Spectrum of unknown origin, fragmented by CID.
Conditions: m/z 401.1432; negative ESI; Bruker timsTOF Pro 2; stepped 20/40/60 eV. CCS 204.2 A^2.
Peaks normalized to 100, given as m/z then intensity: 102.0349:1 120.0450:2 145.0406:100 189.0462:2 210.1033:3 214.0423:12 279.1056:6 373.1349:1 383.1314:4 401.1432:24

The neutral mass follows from [M-H]- as 401.1432 + 1.0073 = 402.1505 Da.
Elemental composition C23H19FN4O2 (+3.2 ppm, RDBE 16), picked from 142 formulas within 10 ppm.
Assigned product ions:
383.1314 C23H16FN4O-, loss of water (H2O)
279.1056 C16H12FN4-, loss of C7H6O2
214.0423 C11H5FN3O-, loss of C12H13NO
Suggested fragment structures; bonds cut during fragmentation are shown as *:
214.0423 *c1noc(-c2cnc3c(F)cccc3c2)n1
Best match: N-{1-[5-(8-fluoroquinolin-3-yl)-1,2,4-oxadiazol-3-yl]cyclopentyl}benzamide (C23H19FN4O2), SMILES O=C(NC1(c2noc(-c3cnc4c(F)cccc4c3)n2)CCCC1)c1ccccc1
